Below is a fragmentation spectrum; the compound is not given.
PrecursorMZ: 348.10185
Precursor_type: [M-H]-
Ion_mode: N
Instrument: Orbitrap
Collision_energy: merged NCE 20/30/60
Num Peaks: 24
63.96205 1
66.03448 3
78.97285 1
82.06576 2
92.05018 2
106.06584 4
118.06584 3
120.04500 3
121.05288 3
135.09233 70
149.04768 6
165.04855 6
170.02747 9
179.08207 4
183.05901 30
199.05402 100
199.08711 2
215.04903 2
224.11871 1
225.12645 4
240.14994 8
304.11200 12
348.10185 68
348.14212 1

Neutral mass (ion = [M-H]-): 348.10185 + 1.0073 = 349.1091 Da.
The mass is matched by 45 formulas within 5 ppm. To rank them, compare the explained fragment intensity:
C16H19N3O4S -1.4 ppm, 100%
C13H20FN3O5S -4.7 ppm, 95%
C10H20N7O3PS +1.5 ppm, 93%
Result: C16H19N3O4S explains the most MS/MS signal at -1.4 ppm, RDBE 9.
Sub-formulas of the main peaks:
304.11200 C15H18N3O2S-, loss of carbon dioxide (CO2)
199.05402 C8H11N2O2S-, loss of C8H7NO2
183.05901 C8H11N2OS-, loss of C8H7NO3
170.02747 C7H8NO2S-, loss of C9H10N2O2
135.09233 C8H11N2-, loss of C8H7NO4S
Likely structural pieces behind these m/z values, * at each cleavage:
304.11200 *c1ccc(N(C)S(=O)(=O)c2c3c(nn2C)CCCC3)cc1
199.05402 *S(=O)(=O)c1c2c(nn1C)CCCC2
170.02747 *c1ccc(N(C)S(*)(=O)=O)cc1
135.09233 *c1c2c(nn1C)CCCC2
The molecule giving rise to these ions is CN(c1ccc(C(=O)O)cc1)S(=O)(=O)c1c2c(nn1C)CCCC2 (C16H19N3O4S).
